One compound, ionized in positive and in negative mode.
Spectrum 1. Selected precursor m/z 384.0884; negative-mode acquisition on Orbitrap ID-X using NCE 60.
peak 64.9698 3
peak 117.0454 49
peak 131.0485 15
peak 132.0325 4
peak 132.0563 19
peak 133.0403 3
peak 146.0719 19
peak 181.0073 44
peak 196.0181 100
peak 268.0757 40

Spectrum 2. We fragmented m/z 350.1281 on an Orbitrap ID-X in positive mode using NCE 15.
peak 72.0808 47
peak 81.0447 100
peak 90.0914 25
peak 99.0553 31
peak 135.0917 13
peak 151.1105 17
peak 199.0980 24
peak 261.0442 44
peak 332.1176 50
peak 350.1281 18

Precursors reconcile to 349.1190 from 384.0884 as [M+Cl]-, 349.1208 from 350.1281 as [M+H]+.
Question: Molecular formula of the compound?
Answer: C15H19N5O3S
Question: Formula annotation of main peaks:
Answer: from the [M+H]+ precursor, 332.1176 C15H18N5O2S+, 261.0442 C11H9N4O2S+, 90.0914 C4H12NO+, 81.0447 C4H5N2+, 72.0808 C4H10N+
Question: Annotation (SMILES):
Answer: CC(C)(O)CNS(=O)(=O)c1ccc(C#N)cc1NCc1ccn[nH]1
